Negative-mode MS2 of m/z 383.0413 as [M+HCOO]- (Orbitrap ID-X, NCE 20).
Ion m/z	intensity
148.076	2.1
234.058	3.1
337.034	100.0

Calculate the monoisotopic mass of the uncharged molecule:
338.0434
Formula:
C16H10ClF3N2O
Key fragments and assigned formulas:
337.034 C16H9ClF3N2O-
Which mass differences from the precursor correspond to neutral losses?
CH2O2 (formic acid from the adduct) to 337.034
Q: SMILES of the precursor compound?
FC(F)(F)Oc1ccc(Nc2ccc3cccc(Cl)c3n2)cc1
